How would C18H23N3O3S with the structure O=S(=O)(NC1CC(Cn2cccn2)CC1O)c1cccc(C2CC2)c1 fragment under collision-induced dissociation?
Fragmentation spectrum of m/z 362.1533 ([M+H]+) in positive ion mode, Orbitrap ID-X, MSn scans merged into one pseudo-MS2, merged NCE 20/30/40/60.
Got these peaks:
S above 30% of base peak: [69.0445 [C3H5N2+],79.0540 [C6H7+],91.0540 [C7H7+],95.0490 [C6H7O+],107.0491,115.0540 [C9H7+],135.0803,147.0915 [C9H11N2+],276.1053 [C15H18NO2S+],344.1422 [C18H22N3O2S+],362.1530 [C18H24N3O3S+]]
M 5-30%: [94.0648 [C6H8N+],95.0727 [C6H9N+],117.0696 [C9H9+],145.0758 [C9H9N2+],181.0317 [C9H9O2S+]]
